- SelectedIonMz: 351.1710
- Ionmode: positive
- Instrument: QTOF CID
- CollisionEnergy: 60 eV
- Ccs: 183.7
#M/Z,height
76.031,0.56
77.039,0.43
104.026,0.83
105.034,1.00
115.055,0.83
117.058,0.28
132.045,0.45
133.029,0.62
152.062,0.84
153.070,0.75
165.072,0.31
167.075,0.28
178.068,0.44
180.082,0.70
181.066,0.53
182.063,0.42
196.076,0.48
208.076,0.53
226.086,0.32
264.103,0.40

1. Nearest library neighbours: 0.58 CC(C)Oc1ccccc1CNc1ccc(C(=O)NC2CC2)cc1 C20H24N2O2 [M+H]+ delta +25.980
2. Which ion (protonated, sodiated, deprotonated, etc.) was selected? [M+H]+
3. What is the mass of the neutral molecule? 350.1630
4. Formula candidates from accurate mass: C16H25F3N2OS (-0.7 ppm), C21H22N2O3 (+1.9 ppm), C16H31ClN2S2 (+5.7 ppm), C11H26N8OS2 (-9.6 ppm); 55 CHNOPSFCl formulas within 10 ppm
5. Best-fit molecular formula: C21H22N2O3
6. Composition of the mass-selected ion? C21H23N2O3+
7. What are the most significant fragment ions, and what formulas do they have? 180.082 C13H10N+; 133.029 C8H5O2+; 115.055 C9H7+; 105.034 C7H5O+; 104.026 C7H4O+
8. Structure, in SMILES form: c12cc(C)ccc1OC(C)CN2C(=O)c1cccc(C(=O)NC2CC2)c1
